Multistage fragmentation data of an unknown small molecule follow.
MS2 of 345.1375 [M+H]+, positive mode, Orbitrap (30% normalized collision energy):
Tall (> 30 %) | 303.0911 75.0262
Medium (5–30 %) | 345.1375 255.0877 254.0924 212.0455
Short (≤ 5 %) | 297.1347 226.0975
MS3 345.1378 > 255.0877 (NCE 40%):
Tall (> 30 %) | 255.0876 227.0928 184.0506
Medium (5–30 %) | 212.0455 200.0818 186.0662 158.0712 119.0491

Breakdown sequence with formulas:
C17H21N4O2S+ -(C4H10S)-> C13H11N4O2+
{"formula": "C17H20N4O2S", "smiles": "CC(C)n1ncc2c(C(=O)NCCSC)cc(-c3ccco3)nc21"}
